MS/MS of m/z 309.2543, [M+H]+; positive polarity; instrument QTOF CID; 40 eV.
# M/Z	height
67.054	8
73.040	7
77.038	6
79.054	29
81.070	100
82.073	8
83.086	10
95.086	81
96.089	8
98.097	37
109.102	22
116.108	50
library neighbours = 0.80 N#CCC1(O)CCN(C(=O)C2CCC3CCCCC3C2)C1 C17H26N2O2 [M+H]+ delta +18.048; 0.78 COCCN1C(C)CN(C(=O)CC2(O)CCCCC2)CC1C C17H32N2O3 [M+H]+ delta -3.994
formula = C18H32N2O2
fragments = 116.108 C6H14NO+; 109.102 C8H13+; 98.097 C6H12N+; 95.086 C7H11+; 83.086 C6H11+; 81.070 C6H9+; 79.054 C6H7+; 67.054 C5H7+
smiles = O=C(NCCC1CC(O)C1)NC1CCC2(CCCCC2)CC1
